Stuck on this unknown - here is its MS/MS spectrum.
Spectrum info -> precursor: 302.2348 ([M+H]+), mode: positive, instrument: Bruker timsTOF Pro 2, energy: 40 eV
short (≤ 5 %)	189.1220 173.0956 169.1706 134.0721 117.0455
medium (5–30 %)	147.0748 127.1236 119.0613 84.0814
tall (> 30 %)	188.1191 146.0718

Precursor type [M+H]+; M(neutral) = 302.2348 - 1.0073 = 301.2275 Da.
Within 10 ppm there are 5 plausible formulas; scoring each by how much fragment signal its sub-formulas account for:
C14H28FN5O -0.9 ppm, 10%
C17H27N5 +2.9 ppm, 94%
C16H32ClN3 -3.2 ppm, 10%
C16H31NO4 +7.4 ppm, 4%
C14H31N5S -8.3 ppm, 10%
Scoring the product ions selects C17H27N5 (mass error +2.9 ppm, RDBE 7).
Subformula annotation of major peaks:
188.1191 C11H14N3+, loss of C6H14N2
146.0718 C8H8N3+, loss of C9H20N2
134.0721 C7H8N3+, loss of C10H20N2
127.1236 C7H15N2+, loss of C10H13N3
119.0613 C7H7N2+, loss of C10H21N3
84.0814 C5H10N+, loss of C12H18N4
Best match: CCN1CCN(CC(C)CNc2nc(C)ccc2C#N)CC1 [C17H27N5]
Can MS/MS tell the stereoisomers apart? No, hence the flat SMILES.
